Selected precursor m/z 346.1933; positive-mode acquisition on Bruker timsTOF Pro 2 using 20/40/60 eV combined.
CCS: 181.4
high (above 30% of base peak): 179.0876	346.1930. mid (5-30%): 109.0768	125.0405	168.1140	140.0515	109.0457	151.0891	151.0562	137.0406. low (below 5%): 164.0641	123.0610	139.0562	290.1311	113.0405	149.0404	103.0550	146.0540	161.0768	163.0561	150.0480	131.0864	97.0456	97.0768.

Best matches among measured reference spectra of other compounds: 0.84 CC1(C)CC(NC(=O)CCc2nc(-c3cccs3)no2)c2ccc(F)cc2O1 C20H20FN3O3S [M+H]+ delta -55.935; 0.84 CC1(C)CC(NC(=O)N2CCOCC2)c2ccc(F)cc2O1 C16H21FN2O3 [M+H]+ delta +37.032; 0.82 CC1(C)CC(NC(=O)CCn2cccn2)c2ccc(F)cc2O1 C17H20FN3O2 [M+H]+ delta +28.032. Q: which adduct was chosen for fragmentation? [M+H]+. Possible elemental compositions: C19H24FN3O2 (+2.2 ppm), C17H32NO2PS (-9.0 ppm), C17H23F4N3 (+9.3 ppm), C24H24FN (-9.4 ppm); 40 CHNOPSFCl formulas within 10 ppm. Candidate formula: C19H24FN3O2. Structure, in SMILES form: Cc1c(CCC(=O)NC2CC(C)(C)Oc3cc(F)ccc32)cnn1C.
